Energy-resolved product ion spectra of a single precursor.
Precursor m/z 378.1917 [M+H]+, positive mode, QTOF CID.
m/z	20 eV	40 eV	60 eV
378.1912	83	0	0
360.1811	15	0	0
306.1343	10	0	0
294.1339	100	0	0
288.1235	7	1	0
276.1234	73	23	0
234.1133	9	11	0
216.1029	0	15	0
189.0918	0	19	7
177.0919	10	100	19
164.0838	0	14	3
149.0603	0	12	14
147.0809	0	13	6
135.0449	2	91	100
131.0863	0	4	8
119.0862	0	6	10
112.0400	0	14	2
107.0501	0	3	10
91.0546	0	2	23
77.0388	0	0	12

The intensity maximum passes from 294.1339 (C15H20NO5+) at low energy to 135.0449 (C8H7O2+) at high energy.
formula: C20H27NO6
smiles: CC1(C)Cc2cccc(OCC(=O)N(CCC(=O)O)C3CCOCC3)c2O1
